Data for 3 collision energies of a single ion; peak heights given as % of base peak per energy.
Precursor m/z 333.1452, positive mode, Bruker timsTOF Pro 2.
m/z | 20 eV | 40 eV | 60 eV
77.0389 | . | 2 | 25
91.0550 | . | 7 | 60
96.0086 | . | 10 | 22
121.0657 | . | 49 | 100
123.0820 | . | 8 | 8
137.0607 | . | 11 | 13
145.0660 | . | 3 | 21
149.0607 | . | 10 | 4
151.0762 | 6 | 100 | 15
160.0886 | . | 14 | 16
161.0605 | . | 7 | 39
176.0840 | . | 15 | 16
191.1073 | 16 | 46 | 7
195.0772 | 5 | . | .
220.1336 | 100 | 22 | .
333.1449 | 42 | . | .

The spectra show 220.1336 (C13H18NO2+) as the strongest signal at low energy, with 121.0657 (C8H9O+) taking its place at high energy.
How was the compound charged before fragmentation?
[M+H]+
Which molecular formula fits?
C17H20N2O5
What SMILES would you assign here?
c1(OC)ccc(OC)c(C2CCCN2Cc2nc(C(=O)O)co2)c1
